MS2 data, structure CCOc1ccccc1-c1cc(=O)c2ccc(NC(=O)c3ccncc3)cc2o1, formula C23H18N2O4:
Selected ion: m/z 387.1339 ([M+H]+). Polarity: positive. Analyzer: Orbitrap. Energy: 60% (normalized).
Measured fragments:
5 to 30%: 359.1024 [C21H15N2O4+] / 357.0869 [C21H13N2O4+] / 331.1078 [C20H15N2O3+] / 330.1003 [C20H14N2O3+] / 254.0576 / 241.0609 / 237.0547 [C15H9O3+] / 227.0704 / 226.0628 / 224.0707 [C14H10NO2+] / 212.0580 / 184.0634 / 91.0541 [C7H7+] / 79.0416 [C5H5N+]
over 30%: 341.0921 [C21H13N2O3+] / 255.0654 / 137.0233 / 118.0413 [C8H6O+] / 106.0287 [C6H4NO+] / 78.0337 [C5H4N+]
